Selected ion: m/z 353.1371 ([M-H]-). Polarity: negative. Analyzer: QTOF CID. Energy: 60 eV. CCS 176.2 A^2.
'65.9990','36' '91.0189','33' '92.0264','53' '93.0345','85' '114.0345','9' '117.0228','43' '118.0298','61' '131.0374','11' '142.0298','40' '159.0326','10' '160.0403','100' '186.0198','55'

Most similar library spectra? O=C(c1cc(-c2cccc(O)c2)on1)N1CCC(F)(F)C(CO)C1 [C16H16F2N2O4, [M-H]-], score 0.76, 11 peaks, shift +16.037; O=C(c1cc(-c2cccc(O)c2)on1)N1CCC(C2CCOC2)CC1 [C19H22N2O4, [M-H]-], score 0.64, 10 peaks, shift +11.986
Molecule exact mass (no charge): 354.1440
Suggest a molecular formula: C17H18N6O3
What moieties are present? amide; phenol; benzene ring; piperidine
Annotation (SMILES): O=C(c1cc(-c2cccc(O)c2)on1)N1CCC(Cc2nnn[nH]2)CC1
